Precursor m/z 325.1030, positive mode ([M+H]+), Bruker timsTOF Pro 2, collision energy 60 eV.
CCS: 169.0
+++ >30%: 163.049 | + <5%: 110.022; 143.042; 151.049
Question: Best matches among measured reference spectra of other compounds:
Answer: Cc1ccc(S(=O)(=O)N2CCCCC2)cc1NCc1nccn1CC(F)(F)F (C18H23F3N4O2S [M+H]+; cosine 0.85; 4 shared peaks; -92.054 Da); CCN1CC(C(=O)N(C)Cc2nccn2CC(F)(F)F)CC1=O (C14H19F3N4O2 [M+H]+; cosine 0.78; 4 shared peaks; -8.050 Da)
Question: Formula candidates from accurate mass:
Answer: C13H11F3N6O (+3.3 ppm), C7H13F5N6O3 (-3.7 ppm), C16H10F2N6 (+6.9 ppm); 77 CHNOPSFCl formulas within 10 ppm
Question: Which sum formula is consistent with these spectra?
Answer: C13H11F3N6O
Question: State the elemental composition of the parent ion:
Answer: C13H12F3N6O+
Question: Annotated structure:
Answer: n1(-c2ccccc2)nnn(Cc2nccn2CC(F)(F)F)c1=O
